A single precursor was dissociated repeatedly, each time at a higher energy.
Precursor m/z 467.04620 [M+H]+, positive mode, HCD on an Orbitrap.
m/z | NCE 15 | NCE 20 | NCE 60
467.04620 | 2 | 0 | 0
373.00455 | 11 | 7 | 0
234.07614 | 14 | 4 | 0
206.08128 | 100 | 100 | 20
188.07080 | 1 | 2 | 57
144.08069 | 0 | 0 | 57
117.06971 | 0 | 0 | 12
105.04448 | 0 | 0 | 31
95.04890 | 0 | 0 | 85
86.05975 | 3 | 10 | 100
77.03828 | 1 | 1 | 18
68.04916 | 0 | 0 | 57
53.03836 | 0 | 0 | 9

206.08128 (C11H12NO3+) is most intense at low collision energy but is overtaken by 86.05975 (C4H8NO+) at high collision energy.
Major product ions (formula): 373.00455 C13H14IN2O3+, 234.07614 C12H12NO4+, 206.08128 C11H12NO3+, 188.07080 C11H10NO2+, 144.08069 C10H10N+, 95.04890 C6H7O+, 86.05975 C4H8NO+, 77.03828 C6H5+. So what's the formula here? C19H19IN2O4. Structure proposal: Cc1cc(I)ccc1NC(=O)C1CC(O)CN1C(=O)Oc1ccccc1.
